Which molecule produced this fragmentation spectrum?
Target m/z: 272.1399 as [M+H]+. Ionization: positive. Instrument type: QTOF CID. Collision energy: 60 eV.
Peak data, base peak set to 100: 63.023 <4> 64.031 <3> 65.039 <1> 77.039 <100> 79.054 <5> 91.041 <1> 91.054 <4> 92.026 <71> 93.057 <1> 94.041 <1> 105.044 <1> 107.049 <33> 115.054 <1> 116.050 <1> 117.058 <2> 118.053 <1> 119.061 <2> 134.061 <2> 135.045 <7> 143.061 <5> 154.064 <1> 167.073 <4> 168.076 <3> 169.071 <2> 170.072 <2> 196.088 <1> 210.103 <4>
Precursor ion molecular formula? C15H18N3O2+. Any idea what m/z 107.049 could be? C7H7O+. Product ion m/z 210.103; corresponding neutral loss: C2H6O2. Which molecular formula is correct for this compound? C15H17N3O2. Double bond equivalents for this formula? 9. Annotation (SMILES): COc1cccc(C(=O)Nc2[nH]nc(C3CC3)c2C)c1.
